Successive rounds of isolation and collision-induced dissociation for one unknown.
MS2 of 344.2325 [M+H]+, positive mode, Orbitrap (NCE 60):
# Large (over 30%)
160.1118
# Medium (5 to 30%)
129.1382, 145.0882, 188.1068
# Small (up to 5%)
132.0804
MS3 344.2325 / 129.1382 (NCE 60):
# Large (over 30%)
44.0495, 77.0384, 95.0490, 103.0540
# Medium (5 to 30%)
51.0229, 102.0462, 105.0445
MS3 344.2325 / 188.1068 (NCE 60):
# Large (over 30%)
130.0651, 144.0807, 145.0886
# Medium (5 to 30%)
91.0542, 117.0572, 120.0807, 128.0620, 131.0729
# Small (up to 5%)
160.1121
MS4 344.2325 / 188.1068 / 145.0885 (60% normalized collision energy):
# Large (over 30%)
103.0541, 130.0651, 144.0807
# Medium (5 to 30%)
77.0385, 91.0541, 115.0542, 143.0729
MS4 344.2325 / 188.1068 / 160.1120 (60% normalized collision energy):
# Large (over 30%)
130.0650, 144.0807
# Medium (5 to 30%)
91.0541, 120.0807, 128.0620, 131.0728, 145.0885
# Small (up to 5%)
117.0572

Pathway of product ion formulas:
C20H30N3O2+, minus C13H13NO2 gives C7H17N2+
C20H30N3O2+, minus C8H16N2O gives C12H14NO+, minus C2H3O gives C10H11N+
C20H30N3O2+, minus C8H16N2O gives C12H14NO+, minus CO gives C11H14N+
FORMULA	C20H29N3O2
CLASS	Carboxylic acids and derivatives / Amino acids, peptides, and analogues
NAME	3,3,5-TRIMETHYL-1-[2-OXO-2-(4-PROPYLPIPERAZIN-1-YL)ETHYL]-2,3-DIHYDRO-1H-INDOL-2-ONE
SMILES	CCCN1CCN(C(=O)CN2C(=O)C(C)(C)c3cc(C)ccc32)CC1
